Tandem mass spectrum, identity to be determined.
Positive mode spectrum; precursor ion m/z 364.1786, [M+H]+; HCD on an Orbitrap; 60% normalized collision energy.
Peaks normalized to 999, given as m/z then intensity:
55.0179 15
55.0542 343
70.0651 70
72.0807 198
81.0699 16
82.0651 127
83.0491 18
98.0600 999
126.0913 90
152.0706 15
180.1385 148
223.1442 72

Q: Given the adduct [M+H]+, what is the neutral mass? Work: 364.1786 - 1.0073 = 363.1713 Da.
Neutral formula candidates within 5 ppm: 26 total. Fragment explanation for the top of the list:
C19H26ClN3O2 -0.1 ppm, 100%
C18H26N3O3P +0.4 ppm, 100%
C20H21N5O2 +5.0 ppm, 100%
Fragment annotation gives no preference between C19H26ClN3O2 and C20H21N5O2; C19H26ClN3O2 is the formula (-0.1 ppm, RDBE 8).
Proposed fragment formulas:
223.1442 C12H19N2O2+, loss of C7H8ClN
180.1385 C11H18NO+, loss of C8H9ClN2O
126.0913 C7H12NO+, loss of C12H15ClN2O
98.0600 C5H8NO+, loss of C14H19ClN2O
82.0651 C5H8N+, loss of C14H19ClN2O2
72.0807 C4H10N+, loss of C15H17ClN2O2
70.0651 C4H8N+, loss of C15H19ClN2O2; pyrrolinium (proline/pyrrolidine immonium)
55.0542 C4H7+, loss of C15H20ClN3O2
Substructures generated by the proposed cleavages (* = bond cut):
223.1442 *C(=O)N1CCC(CC(=O)N2CCCC2)CC1
180.1385 *CCC(CC*)CC(=O)N1CCCC1
98.0600 *C(=O)N1CCCC1
82.0651 *C1CCN(*)CC1
The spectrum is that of N-(5-CHLORO-2-METHYLPHENYL)-4-[2-OXO-2-(PYRROLIDIN-1-YL)ETHYL]PIPERIDINE-1-CARBOXAMIDE, C19H26ClN3O2, SMILES Cc1ccc(Cl)cc1NC(=O)N1CCC(CC(=O)N2CCCC2)CC1.
